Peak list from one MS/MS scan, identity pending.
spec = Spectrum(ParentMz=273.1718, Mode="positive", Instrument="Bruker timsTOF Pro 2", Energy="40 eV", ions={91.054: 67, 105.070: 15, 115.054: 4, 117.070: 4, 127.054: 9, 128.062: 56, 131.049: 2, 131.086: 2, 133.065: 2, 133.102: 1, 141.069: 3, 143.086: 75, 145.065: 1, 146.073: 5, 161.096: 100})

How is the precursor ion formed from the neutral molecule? [M+H]+
Neutral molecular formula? C15H20N4O
What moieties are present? amide; benzene ring
Report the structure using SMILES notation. CC(NC(=O)c1ccccc1C(C)(C)C)c1nc[nH]n1
